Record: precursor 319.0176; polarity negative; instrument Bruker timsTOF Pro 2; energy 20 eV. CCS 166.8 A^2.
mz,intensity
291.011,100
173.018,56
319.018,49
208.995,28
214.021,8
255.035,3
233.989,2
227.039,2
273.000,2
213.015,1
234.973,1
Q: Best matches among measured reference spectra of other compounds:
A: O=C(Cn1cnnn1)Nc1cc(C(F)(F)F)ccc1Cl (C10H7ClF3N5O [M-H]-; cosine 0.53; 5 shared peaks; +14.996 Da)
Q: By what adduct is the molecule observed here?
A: [M-H]-
Q: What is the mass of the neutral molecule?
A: 320.0247
Q: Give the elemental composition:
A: C12H9ClN6OS
Q: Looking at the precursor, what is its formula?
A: C12H8ClN6OS-
Q: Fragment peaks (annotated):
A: 208.995 C9H6ClN2S-; 173.018 C9H5N2S-
Q: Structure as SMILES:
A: O=C(Cn1cnnn1)Nc1cccnc1-c1ccc(Cl)s1
